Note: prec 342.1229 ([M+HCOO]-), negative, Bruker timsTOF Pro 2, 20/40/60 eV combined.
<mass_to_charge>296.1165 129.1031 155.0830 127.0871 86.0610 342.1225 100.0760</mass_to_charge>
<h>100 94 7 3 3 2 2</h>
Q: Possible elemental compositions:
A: C14H20ClN3O2 (+1.0 ppm), C20H15N3 (-6.4 ppm), C15H15N5O2 (+7.1 ppm), C9H17F6N3O (-9.7 ppm); 27 CHNOPSFCl formulas within 10 ppm
Q: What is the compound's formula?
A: C14H20ClN3O2
Q: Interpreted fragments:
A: 296.1165 C14H19ClN3O2-, 155.0830 C7H11N2O2-, 129.1031 C6H13N2O-, 127.0871 C6H11N2O-, 86.0610 C4H8NO-
Q: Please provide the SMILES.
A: CC(C)C(=O)NCCNC(=O)NCc1ccccc1Cl
